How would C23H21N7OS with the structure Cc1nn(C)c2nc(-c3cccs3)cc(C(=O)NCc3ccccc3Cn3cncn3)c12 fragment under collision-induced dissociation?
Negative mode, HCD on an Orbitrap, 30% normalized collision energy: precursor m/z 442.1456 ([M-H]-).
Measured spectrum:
68.0251 : 100 "C2H2N3-", 228.0602 : 29 "C12H10N3S-", 41.9982 : 11 "CNO-", 271.0662 : 8 "C13H11N4OS-", 442.1460 : 2 "C23H20N7OS-"
